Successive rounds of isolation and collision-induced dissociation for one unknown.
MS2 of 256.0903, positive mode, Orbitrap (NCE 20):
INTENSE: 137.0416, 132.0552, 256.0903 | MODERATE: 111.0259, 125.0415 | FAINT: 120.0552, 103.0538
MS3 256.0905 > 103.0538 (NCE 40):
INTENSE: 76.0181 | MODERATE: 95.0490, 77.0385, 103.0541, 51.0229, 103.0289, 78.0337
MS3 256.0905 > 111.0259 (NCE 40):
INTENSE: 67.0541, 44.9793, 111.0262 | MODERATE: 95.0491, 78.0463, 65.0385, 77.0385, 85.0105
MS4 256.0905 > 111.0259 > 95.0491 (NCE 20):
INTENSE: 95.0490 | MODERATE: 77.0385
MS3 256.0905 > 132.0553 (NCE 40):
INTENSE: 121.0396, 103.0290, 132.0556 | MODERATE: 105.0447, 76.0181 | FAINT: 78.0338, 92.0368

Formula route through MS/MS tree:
C14H14N3S+ -(C8H7N3)-> C6H7S+
C14H14N3S+ -(C7H8S)-> C7H6N3+
ADDUCT	[M+H]+
FORMULA	C14H13N3S
SMILES	CC1c2ccsc2CCN1c1ccc(C#N)cn1
NAME	6-{4-methyl-4H,5H,6H,7H-thieno[3,2-c]pyridin-5-yl}pyridine-3-carbonitrile
